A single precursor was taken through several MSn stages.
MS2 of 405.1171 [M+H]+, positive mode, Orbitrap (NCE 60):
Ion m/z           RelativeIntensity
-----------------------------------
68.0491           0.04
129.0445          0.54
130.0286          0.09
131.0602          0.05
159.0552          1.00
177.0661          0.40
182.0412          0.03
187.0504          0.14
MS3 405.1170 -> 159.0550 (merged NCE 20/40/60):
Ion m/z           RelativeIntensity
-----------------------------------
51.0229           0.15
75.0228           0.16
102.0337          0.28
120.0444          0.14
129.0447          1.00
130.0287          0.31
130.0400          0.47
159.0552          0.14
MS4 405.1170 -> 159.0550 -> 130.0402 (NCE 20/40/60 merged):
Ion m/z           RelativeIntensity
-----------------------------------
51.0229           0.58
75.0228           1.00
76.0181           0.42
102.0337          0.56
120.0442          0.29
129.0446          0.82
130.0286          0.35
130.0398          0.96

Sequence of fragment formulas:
C19H16F3N4O3+ -(C10H9F3N2O2)-> C9H7N2O+
- Anyone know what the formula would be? C19H15F3N4O3
- Structure, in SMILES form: O=C(Cn1cnc2ccccc2c1=O)N1CC(Oc2ccnc(C(F)(F)F)c2)C1
